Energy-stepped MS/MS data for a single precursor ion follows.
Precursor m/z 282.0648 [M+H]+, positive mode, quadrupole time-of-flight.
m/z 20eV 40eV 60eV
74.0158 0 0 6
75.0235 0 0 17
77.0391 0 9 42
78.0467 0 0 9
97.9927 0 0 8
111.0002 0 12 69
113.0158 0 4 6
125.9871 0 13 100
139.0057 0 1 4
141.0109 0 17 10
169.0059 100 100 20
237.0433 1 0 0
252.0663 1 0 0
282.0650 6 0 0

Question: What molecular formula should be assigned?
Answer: C12H12ClN3O3
Question: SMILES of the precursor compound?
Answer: CCc1nonc1NC(=O)c1ccc(OC)c(Cl)c1
Question: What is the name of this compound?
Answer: 3-chloro-N-(4-ethyl-1,2,5-oxadiazol-3-yl)-4-methoxybenzamide
